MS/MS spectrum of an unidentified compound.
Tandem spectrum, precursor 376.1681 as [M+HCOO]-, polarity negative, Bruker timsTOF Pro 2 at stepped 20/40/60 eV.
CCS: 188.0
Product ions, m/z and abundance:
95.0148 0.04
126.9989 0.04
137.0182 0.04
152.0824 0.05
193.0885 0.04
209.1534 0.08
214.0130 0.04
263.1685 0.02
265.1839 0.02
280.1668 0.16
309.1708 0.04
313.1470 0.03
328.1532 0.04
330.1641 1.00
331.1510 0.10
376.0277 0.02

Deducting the [M+HCOO]- adduct from the precursor gives 376.1681 - 44.9982 = 331.1699 Da.
Q: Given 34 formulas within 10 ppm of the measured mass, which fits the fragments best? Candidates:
C15H23F2N3O3 -2.6 ppm, 97%
C13H23ClFN7 +3.5 ppm, 97%
C16H27FNO3P -4.1 ppm, 97%
C11H19F2N9O +5.5 ppm, 99%
C15H26FN3O2S -9.3 ppm, 97%
Coverage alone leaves C15H23F2N3O3 and C11H19F2N9O tied. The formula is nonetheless C15H23F2N3O3 (-2.6 ppm, RDBE 5).
Given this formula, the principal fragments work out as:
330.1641 C15H22F2N3O3-, loss of formic acid from the adduct (CH2O2)
280.1668 C14H22N3O3-, loss of C2H2F2O2
152.0824 C7H10N3O-, loss of C9H14F2O4
Here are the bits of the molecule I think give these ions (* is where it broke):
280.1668 *Oc1cc(C(=O)NC(C)(CO)C2CCCCC2)nn1C
We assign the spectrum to N-(2-cyclohexyl-1-hydroxypropan-2-yl)-5-(difluoromethoxy)-1-methyl-1H-pyrazole-3-carboxamide, formula C15H23F2N3O3, SMILES Cn1nc(C(=O)NC(C)(CO)C2CCCCC2)cc1OC(F)F.
